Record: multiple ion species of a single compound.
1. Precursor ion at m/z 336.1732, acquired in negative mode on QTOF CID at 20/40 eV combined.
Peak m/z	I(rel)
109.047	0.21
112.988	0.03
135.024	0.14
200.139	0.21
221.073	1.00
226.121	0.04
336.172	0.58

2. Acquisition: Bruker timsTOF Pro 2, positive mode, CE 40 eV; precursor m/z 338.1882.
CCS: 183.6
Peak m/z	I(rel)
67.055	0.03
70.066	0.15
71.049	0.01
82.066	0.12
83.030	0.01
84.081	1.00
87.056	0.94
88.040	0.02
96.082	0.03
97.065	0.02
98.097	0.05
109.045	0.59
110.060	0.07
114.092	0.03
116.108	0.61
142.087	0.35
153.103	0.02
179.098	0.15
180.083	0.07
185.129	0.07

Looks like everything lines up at 337.1805 from 336.1732 as [M-H]-; 337.1809 from 338.1882 as [M+H]+ neutral.
Formula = C17H24FN3O3
Fragments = from the [M+H]+ precursor, 142.087 C7H12NO2+; 116.108 C6H14NO+; 109.045 C7H6F+; 87.056 C3H7N2O+; 84.081 C5H10N+
Smiles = COC1CCCN(C(=O)NCCNC(=O)Cc2ccc(F)cc2)C1
